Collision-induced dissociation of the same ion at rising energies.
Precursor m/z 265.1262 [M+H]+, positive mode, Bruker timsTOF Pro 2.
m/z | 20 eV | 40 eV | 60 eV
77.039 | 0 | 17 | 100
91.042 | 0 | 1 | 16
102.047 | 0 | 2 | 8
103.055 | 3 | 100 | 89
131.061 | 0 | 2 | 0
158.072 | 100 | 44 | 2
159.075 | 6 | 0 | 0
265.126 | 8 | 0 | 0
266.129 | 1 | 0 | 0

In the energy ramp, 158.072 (C9H8N3+) starts as the base peak and 77.039 (C6H5+) ends as it.
1. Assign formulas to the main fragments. 158.072 C9H8N3+, 77.039 C6H5+
2. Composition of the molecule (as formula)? C13H14F2N4
3. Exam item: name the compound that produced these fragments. 4-{[2-(difluoromethyl)azetidin-1-yl]methyl}-2-phenyl-2H-1,2,3-triazole
4. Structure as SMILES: FC(F)C1CCN1Cc1cnn(-c2ccccc2)n1
